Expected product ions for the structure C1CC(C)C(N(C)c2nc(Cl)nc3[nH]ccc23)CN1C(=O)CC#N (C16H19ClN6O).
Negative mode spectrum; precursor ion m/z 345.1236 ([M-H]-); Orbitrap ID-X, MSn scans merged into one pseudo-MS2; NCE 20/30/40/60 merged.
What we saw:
# m/z,Int.,label
65.998,45,C3NO-
116.025,62,C6H2N3-
143.036,8,C7H3N4-
144.044,18,C7H4N4-
180.021,60,
185.070,9,C9H7N5-
278.118,100,C13H17ClN5-
345.123,15,C16H18ClN6O-
